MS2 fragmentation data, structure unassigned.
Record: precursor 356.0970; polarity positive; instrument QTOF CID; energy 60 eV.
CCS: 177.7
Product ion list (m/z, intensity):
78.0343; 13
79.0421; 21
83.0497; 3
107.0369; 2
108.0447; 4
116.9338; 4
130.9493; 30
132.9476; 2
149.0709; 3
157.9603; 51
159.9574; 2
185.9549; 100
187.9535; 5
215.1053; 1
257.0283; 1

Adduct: [M+H]+
Formula: C15H22BrN3O2
Smiles: CCN1CCN(C(=O)c2cc(Br)cn2C)CC12CCOC2
Name: 9-(4-bromo-1-methyl-1H-pyrrole-2-carbonyl)-6-ethyl-2-oxa-6,9-diazaspiro[4.5]decane
